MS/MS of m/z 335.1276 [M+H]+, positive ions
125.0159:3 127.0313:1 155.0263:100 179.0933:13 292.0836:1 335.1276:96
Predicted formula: C16H19ClN4O2
Can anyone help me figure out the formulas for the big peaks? 179.0933 C8H11N4O+; 155.0263 C8H8ClO+; 125.0159 C7H6Cl+
Substructure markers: 125.0159 = chlorobenzyl
Inferred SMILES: COc1ccc(Cl)cc1CN1CCN(C(=O)c2cc[nH]n2)CC1
Instrument: Bruker timsTOF Pro 2
Collision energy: 20 eV
CCS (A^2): 179.7
